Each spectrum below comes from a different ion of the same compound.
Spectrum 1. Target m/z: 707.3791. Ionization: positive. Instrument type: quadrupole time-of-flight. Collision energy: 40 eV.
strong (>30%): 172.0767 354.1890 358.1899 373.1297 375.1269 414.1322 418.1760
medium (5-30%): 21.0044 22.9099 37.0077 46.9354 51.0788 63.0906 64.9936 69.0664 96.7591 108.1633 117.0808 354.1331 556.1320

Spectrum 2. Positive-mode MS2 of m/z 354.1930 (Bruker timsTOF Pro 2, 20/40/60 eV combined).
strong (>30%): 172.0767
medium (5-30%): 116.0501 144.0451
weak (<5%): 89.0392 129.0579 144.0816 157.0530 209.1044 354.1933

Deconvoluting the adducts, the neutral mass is 353.1859 from 707.3791 as [2M+H]+; 353.1857 from 354.1930 as [M+H]+.
What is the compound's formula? C19H23N5O2
Fragmentation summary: from the [2M+H]+ precursor, 172.0767 C11H10NO+; 37.0077 C3H+
Identify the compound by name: 1-ethyl-3-[(3S,4S)-3-methoxy-4-(1-methyl-1H-1,2,3-triazol-4-yl)pyrrolidine-1-carbonyl]-1H-indole
Structure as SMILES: CCn1cc(C(=O)N2CC(OC)C(c3cn(C)nn3)C2)c2ccccc21
